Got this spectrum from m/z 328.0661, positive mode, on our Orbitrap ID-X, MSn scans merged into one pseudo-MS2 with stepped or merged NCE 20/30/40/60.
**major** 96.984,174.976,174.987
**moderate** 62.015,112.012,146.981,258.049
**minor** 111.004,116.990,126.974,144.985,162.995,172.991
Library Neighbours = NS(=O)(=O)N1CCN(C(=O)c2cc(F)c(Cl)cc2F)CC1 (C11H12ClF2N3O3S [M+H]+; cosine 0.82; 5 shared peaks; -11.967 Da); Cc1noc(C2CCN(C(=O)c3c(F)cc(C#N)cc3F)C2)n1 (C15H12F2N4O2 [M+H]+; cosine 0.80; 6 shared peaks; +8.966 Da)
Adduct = [M+H]+
Neutral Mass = 327.0586
Formula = C14H12ClF2N3O2
Smiles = O=C(c1cc(F)c(Cl)cc1F)N1CCCCC1c1ncon1
